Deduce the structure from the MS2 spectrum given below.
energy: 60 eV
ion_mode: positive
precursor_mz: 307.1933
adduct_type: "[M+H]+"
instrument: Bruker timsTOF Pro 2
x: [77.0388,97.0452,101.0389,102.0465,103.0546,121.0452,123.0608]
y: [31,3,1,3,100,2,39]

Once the [M+H]+ adduct is accounted for, M = 307.1933 - 1.0073 = 306.1860 Da.
Note: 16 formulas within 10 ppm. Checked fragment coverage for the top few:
C18H27ClN2 -0.8 ppm, 75%
C16H23FN4O +1.4 ppm, 100%
C19H22N4 +5.1 ppm, 75%
C18H26O4 +9.5 ppm, 75%
Result: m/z 123.0608 explained (C8H8F+, C16H23FN4O); not explained (C19H22N4).
Fragment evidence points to C16H23FN4O; deviation +1.4 ppm, 7 rings plus double bonds.
Formulas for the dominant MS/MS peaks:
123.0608 C8H8F+, loss of C8H16N4O
103.0546 C8H7+, loss of C8H17FN4O
97.0452 C6H6F+, loss of C10H18N4O
77.0388 C6H5+, loss of C10H19FN4O; phenyl
Structural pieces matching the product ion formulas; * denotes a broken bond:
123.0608 *CCc1cccc(F)c1
103.0546 *CCc1cccc(*)c1
97.0452 *c1cccc(F)c1
77.0388 *c1cccc(*)c1
The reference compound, CCCN(CCc1cccc(F)c1)Cc1nc(N(C)C)no1, has the formula C16H23FN4O.
